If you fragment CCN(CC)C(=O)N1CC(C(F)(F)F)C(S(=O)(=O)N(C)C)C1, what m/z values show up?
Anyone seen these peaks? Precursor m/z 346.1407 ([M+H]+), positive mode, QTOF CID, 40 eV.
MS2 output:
(301.084,2) "C10H16F3N2O3S+"
(209.091,22)
(166.084,32)
(164.032,17) "C6H5F3NO+"
(144.027,2)
(109.026,3) "C4H4F3+"
(100.076,100) "C5H10NO+"
(72.045,38) "C3H6NO+"
Ion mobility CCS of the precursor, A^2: 167.0
